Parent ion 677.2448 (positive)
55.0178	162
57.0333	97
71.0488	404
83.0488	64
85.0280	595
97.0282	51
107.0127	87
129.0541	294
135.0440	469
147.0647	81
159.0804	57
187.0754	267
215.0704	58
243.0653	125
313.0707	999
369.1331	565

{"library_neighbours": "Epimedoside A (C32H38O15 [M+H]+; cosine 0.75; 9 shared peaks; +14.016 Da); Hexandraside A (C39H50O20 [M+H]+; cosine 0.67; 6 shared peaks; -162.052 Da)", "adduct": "[M+H]+", "neutral_mass": "676.2367", "formula": "C33H40O15", "fragments": "369.1331 C21H21O6+, 313.0707 C17H13O6+, 129.0541 C6H9O3+, 85.0280 C4H5O2+, 71.0488 C4H7O+", "smiles": "COc1ccc(-c2oc3c(CC=C(C)C)c(O)cc(O)c3c(=O)c2OC2OC(C)C(O)C(O)C2OC2OC(CO)C(O)C(O)C2O)cc1", "name": "Sagittatoside A", "instrument": "Orbitrap ID-X, MSn scans merged into one pseudo-MS2", "collision_energy": "merged NCE 15/20/30/40/60"}
